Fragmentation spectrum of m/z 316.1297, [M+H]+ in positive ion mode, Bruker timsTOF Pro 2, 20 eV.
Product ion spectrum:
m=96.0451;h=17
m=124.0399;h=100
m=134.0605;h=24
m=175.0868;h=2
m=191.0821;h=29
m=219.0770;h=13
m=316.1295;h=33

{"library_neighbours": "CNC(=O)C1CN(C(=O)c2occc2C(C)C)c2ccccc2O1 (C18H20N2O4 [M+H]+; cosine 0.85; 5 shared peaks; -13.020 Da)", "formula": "C16H17N3O4", "smiles": "CNC(=O)C1CN(C(=O)c2oc(C)nc2C)c2ccccc2O1"}
